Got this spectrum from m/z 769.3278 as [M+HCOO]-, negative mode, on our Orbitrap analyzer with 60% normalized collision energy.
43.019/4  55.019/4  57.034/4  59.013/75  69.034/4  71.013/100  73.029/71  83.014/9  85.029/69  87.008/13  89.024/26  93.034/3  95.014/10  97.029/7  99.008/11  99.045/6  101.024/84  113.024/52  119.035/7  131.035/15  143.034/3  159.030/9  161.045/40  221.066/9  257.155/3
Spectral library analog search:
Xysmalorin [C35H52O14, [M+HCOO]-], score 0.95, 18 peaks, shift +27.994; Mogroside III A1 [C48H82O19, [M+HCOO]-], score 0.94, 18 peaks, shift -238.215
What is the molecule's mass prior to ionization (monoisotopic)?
724.3306
Formula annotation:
C36H52O15
Key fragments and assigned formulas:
101.024 C4H5O3-, 85.029 C4H5O2-, 73.029 C3H5O2-, 71.013 C3H3O2-, 59.013 C2H3O2-
Which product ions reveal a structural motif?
113.024 = hexuronic-acid or hexose ring fragment; 59.013 = acetate or sugar cross-ring ion
Natural-product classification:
Terpenoids / Steroids / Bufadienolides
Functional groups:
aldehyde, alcohol, glycoside, steroid-type tetracycle
Connectivity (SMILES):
CC1OC(OC2CCC3(C=O)C4CCC5(C)C(c6ccc(=O)oc6)CCC5(O)C4CCC3(O)C2)C(O)C(O)C1OC1OC(CO)C(O)C(O)C1O
Annotated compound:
Hellebrin
What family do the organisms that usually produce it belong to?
Ranunculaceae
